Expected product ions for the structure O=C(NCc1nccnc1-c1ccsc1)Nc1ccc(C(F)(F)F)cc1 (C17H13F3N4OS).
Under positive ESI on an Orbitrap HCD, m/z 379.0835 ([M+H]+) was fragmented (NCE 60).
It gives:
intense (30-100%): 175.0326 [C9H7N2S+] | moderate (5-30%): 131.0604 [C8H7N2+] / 152.0165 | faint (0-5%): 134.0059
